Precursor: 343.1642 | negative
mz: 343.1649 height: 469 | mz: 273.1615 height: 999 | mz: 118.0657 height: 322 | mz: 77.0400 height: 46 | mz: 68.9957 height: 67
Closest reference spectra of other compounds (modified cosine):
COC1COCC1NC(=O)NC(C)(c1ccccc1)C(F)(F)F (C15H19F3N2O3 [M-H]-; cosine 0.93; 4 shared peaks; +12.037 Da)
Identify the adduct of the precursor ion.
[M-H]-
State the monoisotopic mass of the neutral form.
344.1712
Formulas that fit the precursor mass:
C17H23F3N2O2 (+0.9 ppm), C14H24F4N2O3 (-2.4 ppm), C12H26F2N4O3S (+6.1 ppm), C19H24N2O4 (-6.2 ppm); 49 CHNOPSFCl formulas within 10 ppm
Give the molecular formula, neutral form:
C17H23F3N2O2
SMILES:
CC(NC(=O)NC1CCC(CO)CC1)(c1ccccc1)C(F)(F)F
Instrument:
Bruker timsTOF Pro 2
Collision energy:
20/40/60 eV combined
CCS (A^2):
183.2
